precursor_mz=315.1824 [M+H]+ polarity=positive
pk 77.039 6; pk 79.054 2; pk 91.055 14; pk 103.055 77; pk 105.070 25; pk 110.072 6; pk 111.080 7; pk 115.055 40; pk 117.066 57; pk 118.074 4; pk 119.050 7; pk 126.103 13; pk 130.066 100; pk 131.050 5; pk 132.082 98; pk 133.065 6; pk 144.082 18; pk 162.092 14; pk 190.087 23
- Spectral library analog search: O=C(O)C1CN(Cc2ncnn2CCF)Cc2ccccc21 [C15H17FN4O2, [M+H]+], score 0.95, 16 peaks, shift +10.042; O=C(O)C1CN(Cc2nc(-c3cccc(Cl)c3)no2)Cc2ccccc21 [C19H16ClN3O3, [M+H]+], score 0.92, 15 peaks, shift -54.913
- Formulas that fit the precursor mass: C17H22N4O2 (+2.7 ppm), C11H24F2N4O4 (-4.6 ppm), C16H26O6 (+7.0 ppm), C14H23F5N2 (-9.6 ppm); 27 CHNOPSFCl formulas within 10 ppm
- What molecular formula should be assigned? C17H22N4O2
- Precursor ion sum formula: C17H23N4O2+
- Unsaturation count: 9
- Structural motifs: carboxylic acid, tertiary amine, benzene ring
- Translate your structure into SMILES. C(=O)(O)C1CN(Cc2nnc(C(C)C)n2C)Cc2ccccc21
- Instrument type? Bruker timsTOF Pro 2
- Collision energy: 60 eV
- CCS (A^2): 175.8
